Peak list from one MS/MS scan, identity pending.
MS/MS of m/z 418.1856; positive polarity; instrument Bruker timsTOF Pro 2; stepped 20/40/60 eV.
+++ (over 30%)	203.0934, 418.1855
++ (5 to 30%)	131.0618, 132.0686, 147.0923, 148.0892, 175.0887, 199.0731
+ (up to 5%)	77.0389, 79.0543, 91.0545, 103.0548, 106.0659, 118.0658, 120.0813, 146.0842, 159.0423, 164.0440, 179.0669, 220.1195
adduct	[M+H]+
formula	C21H22F3N5O
smiles	Cc1nn(C)c(C)c1-c1cc(C(=O)NC2CC(c3cccc(C(F)(F)F)c3)C2)[nH]n1
